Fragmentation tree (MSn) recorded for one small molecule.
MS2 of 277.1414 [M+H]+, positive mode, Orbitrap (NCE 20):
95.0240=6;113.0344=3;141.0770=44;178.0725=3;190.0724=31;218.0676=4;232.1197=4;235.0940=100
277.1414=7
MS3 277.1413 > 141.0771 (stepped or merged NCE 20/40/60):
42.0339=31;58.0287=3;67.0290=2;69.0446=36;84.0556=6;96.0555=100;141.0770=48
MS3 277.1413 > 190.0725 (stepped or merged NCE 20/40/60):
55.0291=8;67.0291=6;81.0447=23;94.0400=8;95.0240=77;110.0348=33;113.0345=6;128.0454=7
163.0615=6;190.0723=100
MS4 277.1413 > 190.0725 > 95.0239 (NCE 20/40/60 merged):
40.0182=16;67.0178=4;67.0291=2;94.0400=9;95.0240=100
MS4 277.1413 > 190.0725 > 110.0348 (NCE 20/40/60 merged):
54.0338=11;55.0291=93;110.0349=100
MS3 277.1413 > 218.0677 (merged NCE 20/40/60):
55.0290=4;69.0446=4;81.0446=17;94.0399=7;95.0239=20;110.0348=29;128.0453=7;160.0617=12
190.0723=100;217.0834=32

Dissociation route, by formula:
C12H17N6O2+ -(C7H8N2O)-> C5H9N4O+
C12H17N6O2+ -(C4H9NO)-> C8H8N5O+ -(C4H5N3)-> C4H3N2O+
C12H17N6O2+ -(C4H9NO)-> C8H8N5O+ -(C4H4N2)-> C4H4N3O+
C12H17N6O2+ -(C3H9N)-> C9H8N5O2+
{"formula": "C12H16N6O2", "smiles": "CC(C)n1nccc1C(=O)Nc1cnn(CC(N)=O)c1"}
